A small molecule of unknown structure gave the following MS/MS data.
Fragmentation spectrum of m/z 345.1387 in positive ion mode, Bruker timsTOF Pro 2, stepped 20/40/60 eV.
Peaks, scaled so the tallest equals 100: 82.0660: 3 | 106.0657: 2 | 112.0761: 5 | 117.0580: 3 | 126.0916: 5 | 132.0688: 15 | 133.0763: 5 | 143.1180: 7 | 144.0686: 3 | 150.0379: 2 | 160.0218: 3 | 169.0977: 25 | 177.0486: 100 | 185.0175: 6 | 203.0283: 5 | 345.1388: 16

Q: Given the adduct [M+H]+, what is the neutral mass? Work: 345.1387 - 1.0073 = 344.1314 Da.
Taking C17H20N4O2S from the 74 candidates at 10 ppm (+2.1 ppm error, RDBE 10).
Reading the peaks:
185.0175 C10H5N2S+, loss of C7H16N2O2
177.0486 C9H9N2S+, loss of C8H12N2O2
169.0977 C8H13N2O2+, loss of C9H8N2S
143.1180 C7H15N2O+, loss of C10H6N2OS
126.0916 C7H12NO+, loss of C10H9N3OS
For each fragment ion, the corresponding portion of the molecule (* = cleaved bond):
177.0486 *Nc1csnc1-c1ccccc1
169.0977 *C(=O)NCCC1CC(=O)N(C)C1
143.1180 *NCCC1CC(=O)N(C)C1
126.0916 *CCC1CC(=O)N(C)C1
In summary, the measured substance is C1(CCNC(=O)Nc2csnc2-c2ccccc2)CC(=O)N(C)C1, of composition C17H20N4O2S.
